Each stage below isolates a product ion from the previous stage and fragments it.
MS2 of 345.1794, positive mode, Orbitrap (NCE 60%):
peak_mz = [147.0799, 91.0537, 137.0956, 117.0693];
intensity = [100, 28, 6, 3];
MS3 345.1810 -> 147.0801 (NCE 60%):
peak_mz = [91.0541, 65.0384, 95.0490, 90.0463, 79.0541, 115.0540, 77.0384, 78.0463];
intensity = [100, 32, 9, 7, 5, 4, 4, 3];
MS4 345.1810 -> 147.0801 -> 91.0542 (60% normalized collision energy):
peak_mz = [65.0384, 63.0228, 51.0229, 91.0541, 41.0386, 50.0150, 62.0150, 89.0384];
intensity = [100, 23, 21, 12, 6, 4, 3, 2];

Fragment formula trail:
C19H25N2O4+ -(C9H14N2O3)-> C10H11O+ -(C3H4O)-> C7H7+
{"adduct": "[M+H]+", "formula": "C19H24N2O4", "smiles": "CCCc1ccc(C(=O)N2CCC(N3C(=O)COCC3=O)CC2)cc1", "name": "4-[1-(4-propylbenzoyl)piperidin-4-yl]morpholine-3,5-dione"}
